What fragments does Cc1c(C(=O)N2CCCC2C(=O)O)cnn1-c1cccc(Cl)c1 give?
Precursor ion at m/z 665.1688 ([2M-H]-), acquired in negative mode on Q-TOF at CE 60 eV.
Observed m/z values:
dominant (>30%): 191.0376 [C10H8ClN2-] / 288.0905 [C15H15ClN3O-]
intermediate (5-30%): 65.9984 [C3NO-] / 126.0105 / 137.0705 / 161.0715 [C9H9N2O-] / 332.0815 [C16H15ClN3O3-]
minor (<5%): 114.0552 [C5H8NO2-]
CCS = 246.3
